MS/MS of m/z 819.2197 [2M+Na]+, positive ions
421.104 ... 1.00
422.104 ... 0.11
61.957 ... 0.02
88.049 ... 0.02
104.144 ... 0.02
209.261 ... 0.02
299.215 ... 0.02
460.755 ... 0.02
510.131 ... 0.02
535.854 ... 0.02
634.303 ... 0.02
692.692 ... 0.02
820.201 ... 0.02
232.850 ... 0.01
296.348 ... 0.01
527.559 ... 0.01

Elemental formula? C20H19ClN4O3. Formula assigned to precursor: C40H38Cl2N8NaO6+. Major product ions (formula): 421.104 C20H19ClN4NaO3+. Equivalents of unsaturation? 13. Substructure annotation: amide, benzene ring, imidazole, aryl chloride. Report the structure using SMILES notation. O=C(c1ccc(Cl)cc1)N1CCCN(C(=O)c2ccc3[nH]c(=O)[nH]c3c2)CC1. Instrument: Bruker timsTOF Pro 2. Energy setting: 20 eV. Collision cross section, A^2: 277.7.
